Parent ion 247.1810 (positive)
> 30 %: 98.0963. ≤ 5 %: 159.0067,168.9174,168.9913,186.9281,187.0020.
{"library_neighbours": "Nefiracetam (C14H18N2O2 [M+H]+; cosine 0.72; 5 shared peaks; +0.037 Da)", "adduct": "[M+H]+", "neutral_mass": "246.1732", "formula": "C15H22N2O", "fragments": "98.0963 C6H12N+", "class": "Organoheterocyclic compounds > Piperidines > Piperidinecarboxylic acids and derivatives", "name": "mepivacaine", "smiles": "c1(NC(=O)C2CCCCN2C)c(C)cccc1C", "instrument": "Orbitrap ID-X", "collision_energy": "NCE 30"}
